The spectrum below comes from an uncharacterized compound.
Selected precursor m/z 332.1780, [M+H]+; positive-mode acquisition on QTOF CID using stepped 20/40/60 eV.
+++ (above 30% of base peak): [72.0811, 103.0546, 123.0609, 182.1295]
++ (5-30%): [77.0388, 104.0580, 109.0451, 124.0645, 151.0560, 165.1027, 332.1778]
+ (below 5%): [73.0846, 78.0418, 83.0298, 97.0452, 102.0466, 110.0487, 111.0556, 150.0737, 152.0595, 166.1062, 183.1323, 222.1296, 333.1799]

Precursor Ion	C18H23FN3O2+
Fragments	123.0609 C8H8F+; 103.0546 C8H7+; 72.0811 C4H10N+
Formula	C18H22FN3O2
Rdbe	9
Groups	amide; benzene ring; aryl fluoride
Smiles	CC(C)C(NC(=O)CCc1ccccc1F)c1nc(C2CC2)no1
Name	N-[1-(3-cyclopropyl-1,2,4-oxadiazol-5-yl)-2-methylpropyl]-3-(2-fluorophenyl)propanamide
